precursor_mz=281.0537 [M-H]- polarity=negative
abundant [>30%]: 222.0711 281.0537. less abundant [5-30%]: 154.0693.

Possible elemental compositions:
C11H14N4OS2 (+0.3 ppm), C11H11FN4O2S (+8.2 ppm), C10H13ClF2N2O3 (+9.6 ppm); 44 CHNOPSFCl formulas within 10 ppm
Best-fit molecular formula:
C11H14N4OS2
Rings/DBs:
7
Groups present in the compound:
urea, thiophene
Structural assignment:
Cc1ccc(C(C)N(C)C(=O)Nc2nncs2)s1
Which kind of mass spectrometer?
Bruker timsTOF Pro 2
Which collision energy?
20 eV
Collision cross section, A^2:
249.1
